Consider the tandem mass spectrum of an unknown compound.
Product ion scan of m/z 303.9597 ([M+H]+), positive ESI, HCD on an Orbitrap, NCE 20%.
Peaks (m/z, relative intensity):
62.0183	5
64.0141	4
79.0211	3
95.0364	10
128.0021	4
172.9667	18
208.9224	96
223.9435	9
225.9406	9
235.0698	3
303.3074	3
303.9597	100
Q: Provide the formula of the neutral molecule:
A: C11H7Cl2NO3S
Q: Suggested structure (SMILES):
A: O=c1ccccn1S(=O)(=O)c1cc(Cl)ccc1Cl
